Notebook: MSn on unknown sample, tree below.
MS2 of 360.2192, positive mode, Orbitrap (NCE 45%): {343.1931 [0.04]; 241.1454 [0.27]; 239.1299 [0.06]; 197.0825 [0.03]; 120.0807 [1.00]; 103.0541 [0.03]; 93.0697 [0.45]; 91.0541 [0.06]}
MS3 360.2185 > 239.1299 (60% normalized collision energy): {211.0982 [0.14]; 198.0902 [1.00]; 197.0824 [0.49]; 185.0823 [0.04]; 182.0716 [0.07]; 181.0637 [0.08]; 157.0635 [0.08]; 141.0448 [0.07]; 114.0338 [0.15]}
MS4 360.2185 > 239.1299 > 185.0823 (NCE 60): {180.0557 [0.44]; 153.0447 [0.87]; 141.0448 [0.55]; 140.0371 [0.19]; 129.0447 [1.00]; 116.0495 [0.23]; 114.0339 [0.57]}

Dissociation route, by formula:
C22H26N5+ -(C8H11N)-> C14H15N4+ -(C4H6)-> C10H9N4+
Fragmented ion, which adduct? [M+H]+. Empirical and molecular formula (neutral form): C22H25N5. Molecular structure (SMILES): CCCCc1nc2c(N)nc3ccccc3c2n1Cc1ccc(CN)cc1. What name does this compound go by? TLR7/8 agonist 1.
